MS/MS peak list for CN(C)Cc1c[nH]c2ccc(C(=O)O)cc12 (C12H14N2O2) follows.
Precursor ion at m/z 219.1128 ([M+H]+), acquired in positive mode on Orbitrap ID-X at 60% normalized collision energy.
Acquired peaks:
+++ (30-100%)	174.0550 [C10H8NO2+] / 130.0649 [C9H8N+] / 46.0649 [C2H8N+] / 103.0539 / 128.0492 [C9H6N+]
++ (5-30%)	95.0489 / 146.0599 [C9H8NO+] / 129.0571 [C9H7N+]
+ (0-5%)	105.0444 / 77.0383 [C6H5+] / 102.0461 / 156.0440 [C10H6NO+]
